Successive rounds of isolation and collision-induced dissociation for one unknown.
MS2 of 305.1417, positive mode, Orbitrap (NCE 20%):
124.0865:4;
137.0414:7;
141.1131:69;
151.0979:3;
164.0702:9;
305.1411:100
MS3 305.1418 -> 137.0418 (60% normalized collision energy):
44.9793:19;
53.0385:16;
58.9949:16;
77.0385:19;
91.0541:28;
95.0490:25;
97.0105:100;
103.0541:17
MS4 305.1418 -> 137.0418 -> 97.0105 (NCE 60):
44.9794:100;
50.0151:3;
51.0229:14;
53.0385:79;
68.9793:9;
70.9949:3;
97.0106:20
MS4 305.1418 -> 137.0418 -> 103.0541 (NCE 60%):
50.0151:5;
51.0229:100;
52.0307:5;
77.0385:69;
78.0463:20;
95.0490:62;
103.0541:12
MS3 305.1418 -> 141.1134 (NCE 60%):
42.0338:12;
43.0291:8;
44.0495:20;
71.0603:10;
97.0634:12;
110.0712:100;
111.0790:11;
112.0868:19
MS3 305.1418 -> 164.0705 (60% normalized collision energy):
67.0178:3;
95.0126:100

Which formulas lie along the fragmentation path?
C15H21N4OS+ -(C7H12N4O)-> C8H9S+ -(C3H4)-> C5H5S+
C15H21N4OS+ -(C7H12N4O)-> C8H9S+ -(H2S)-> C8H7+
C15H21N4OS+ -(C9H8OS)-> C6H13N4+
C15H21N4OS+ -(C8H13S)-> C7H8N4O+
How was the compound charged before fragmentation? [M+H]+. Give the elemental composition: C15H20N4OS. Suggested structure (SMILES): CC(CNC(=O)C1CCCc2sccc21)c1nncn1C.
